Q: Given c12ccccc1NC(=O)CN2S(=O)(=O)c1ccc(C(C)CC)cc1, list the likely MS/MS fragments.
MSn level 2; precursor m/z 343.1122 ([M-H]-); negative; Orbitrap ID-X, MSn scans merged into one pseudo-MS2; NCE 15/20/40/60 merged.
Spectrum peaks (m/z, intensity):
mz = [41.9984, 63.9623, 117.0459, 133.1024, 145.0406, 149.0972, 197.0640, 343.1113]
int = [0.06, 0.46, 0.11, 0.11, 0.39, 0.04, 1.00, 0.08]
ann = ["CNO-", "O2S-", "C7H5N2-", "C10H13-", "C8H5N2O-", "", "C10H13O2S-", "C18H19N2O3S-"]
